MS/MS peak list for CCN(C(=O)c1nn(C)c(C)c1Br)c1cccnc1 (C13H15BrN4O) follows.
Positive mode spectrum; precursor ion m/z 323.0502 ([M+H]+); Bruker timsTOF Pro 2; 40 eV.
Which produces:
120.056	4
121.064	8
199.982	100	C6H7BrN3+
200.966	30	C6H6BrN2O+
228.013	5	C8H11BrN3+
CCS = 168.8
